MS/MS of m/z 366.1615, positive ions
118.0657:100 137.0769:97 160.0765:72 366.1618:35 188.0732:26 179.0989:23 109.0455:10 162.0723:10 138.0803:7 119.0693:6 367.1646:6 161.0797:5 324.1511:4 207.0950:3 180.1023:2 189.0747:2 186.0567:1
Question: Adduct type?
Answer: [M+H]+
Question: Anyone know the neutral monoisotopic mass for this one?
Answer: 365.1540
Question: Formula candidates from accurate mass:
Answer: C21H20FN3O2 (+0.7 ppm), C10H26Cl2FN7O2 (+9.1 ppm), C18H24ClN3O3 (+9.9 ppm); 72 CHNOPSFCl formulas within 10 ppm
Question: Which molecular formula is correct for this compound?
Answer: C21H20FN3O2
Question: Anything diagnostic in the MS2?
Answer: 109.0455 = fluorobenzyl
Question: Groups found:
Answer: amide; benzene ring; aryl fluoride
Question: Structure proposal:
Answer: C1(c2nc(C(C)(C)c3cccc(F)c3)no2)Cc2ccccc2N1C(C)=O
Question: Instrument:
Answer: Bruker timsTOF Pro 2
Question: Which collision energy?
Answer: 20 eV
Question: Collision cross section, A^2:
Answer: 182.9
